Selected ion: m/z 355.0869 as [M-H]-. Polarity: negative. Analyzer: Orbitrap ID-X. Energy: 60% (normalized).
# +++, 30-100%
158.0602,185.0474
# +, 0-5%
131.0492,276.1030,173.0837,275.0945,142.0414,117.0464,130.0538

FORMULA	C17H16N4O3S
SMILES	CS(=O)(=O)Cc1ccc(C(=O)Nc2cccc(-c3ncn[nH]3)c2)cc1
